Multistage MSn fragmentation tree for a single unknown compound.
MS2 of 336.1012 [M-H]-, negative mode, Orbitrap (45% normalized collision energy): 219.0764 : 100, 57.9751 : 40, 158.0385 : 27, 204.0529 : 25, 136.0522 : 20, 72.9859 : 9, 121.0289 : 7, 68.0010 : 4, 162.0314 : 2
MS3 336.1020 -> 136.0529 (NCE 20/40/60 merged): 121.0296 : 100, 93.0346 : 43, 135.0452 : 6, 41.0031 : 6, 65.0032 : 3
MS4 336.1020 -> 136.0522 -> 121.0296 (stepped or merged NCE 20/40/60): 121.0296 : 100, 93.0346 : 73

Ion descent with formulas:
C15H18N3O4S- -(C7H10N3O2S)-> C8H8O2-
Formula	C15H19N3O4S
Smiles	s1c(COCC)nnc1NC(=O)Cc1ccc(OC)c(OC)c1
Name	2-(3,4-dimethoxyphenyl)-N-[5-(ethoxymethyl)-1,3,4-thiadiazol-2-yl]acetamide
